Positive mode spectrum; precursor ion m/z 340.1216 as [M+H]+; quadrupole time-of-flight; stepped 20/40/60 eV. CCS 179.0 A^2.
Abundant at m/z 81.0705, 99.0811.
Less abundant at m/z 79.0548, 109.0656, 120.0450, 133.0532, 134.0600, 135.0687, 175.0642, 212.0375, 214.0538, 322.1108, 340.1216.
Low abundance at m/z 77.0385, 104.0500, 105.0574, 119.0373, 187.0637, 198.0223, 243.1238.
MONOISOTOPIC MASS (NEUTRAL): 339.1140. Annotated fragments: 214.0538 C9H12NO3S+; 212.0375 C9H10NO3S+; 175.0642 C10H9NO2+; 135.0687 C8H9NO+; 120.0450 C7H6NO+; 99.0811 C6H11O+; 81.0705 C6H9+; 79.0548 C6H7+. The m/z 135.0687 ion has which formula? C8H9NO+. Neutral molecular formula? C16H21NO5S. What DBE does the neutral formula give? 7. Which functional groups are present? amide, sulfone, benzene ring. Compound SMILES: CC1(C)CCC(C(=O)N2CCOc3ccc(S(C)(=O)=O)cc32)O1. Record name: 4-(5,5-dimethyloxolane-2-carbonyl)-6-methanesulfonyl-3,4-dihydro-2H-1,4-benzoxazine.
